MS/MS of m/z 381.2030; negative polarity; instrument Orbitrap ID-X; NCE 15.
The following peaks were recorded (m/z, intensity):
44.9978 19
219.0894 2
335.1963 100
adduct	[M+HCOO]-
formula	C18H28N2O4
class	Organooxygen compounds / Carbonyl compounds
smiles	CCCC(=O)Nc1ccc(OCC(O)CNC(C)C)c(C(C)=O)c1
name	acebutolol
